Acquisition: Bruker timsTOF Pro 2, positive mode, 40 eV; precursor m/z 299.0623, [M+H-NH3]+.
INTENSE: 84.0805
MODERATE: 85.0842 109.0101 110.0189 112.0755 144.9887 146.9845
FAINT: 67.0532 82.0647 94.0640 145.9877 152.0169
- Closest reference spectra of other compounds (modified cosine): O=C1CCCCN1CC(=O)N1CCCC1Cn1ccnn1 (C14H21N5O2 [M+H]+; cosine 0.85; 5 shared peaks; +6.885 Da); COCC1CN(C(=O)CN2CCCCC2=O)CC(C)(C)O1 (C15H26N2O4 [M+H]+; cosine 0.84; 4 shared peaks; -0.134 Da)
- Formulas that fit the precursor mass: C13H18ClN3O2S (+2.4 ppm), C10H16ClF6NO (-2.8 ppm), C8H16ClF2N7S (-9.1 ppm), C13H15ClFN3O3 (+9.4 ppm); 57 CHNOPSFCl formulas within 10 ppm
- What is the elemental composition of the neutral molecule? C13H18ClN3O2S
- Top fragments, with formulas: 144.9887 C6H6ClS+, 112.0755 C6H10NO+, 84.0805 C5H10N+
- Common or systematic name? N3-[2-(5-chlorothiophen-2-yl)ethyl]piperidine-1,3-dicarboxamide
- Write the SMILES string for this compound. NC(=O)N1CCCC(C(=O)NCCc2ccc(Cl)s2)C1
